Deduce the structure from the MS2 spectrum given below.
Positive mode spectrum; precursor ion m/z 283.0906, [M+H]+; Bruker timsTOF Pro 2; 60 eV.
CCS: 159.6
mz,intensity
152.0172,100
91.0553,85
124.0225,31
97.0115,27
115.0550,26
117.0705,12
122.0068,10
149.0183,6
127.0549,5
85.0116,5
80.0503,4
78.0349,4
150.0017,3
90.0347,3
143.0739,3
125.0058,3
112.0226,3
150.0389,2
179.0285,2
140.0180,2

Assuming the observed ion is [M+H]+, M is 283.0906 - 1.0073 = 282.0833 Da.
Mass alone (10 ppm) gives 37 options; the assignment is C16H14N2OS, error +2.3 ppm, RDBE 11.
Assign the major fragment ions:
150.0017 C7H4NOS+, loss of C9H11N
149.0183 C7H5N2S+, loss of C9H10O
117.0705 C9H9+, loss of C7H6N2OS
115.0550 C9H7+, loss of C7H8N2OS
91.0553 C7H7+, loss of C9H8N2OS; benzyl/tropylium
Substructure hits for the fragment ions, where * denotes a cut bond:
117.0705 *C1CC1c1ccccc1
115.0550 *C1CC1c1ccccc1
91.0553 *C(*)c1ccccc1
This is 6-methyl-2-[(1R,2R)-2-phenylcyclopropyl]-3H,4H-thieno[2,3-d]pyrimidin-4-one (C16H14N2OS): [nH]1c(C2CC2c2ccccc2)nc2sc(C)cc2c1=O
